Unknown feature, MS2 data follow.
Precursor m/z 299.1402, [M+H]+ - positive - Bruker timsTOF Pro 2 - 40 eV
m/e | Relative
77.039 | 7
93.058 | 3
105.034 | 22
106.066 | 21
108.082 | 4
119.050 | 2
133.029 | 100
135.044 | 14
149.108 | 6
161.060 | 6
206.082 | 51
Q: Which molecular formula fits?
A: C17H18N2O3
Q: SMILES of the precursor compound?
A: O=C(O)c1cccc2c1OCCN(CCc1cccnc1)C2
